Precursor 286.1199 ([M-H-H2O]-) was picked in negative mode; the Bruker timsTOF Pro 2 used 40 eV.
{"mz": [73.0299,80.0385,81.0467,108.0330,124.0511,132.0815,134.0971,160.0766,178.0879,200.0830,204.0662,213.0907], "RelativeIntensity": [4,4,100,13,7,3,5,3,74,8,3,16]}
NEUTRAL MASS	305.1376
PRECURSOR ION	C15H16N3O3-
FRAGMENTS	204.0662 C11H10NO3-; 200.0830 C11H10N3O-; 178.0879 C10H12NO2-; 134.0971 C9H12N-; 108.0330 C5H4N2O-; 81.0467 C4H5N2-; 80.0385 C4H4N2-; 73.0299 C3H5O2-
FORMULA	C15H19N3O4
RDBE	8
GROUPS	amide, pyridine, morpholine
SMILES	NC(=O)C1COCCN1C(=O)c1ccnc(OC2CCC2)c1
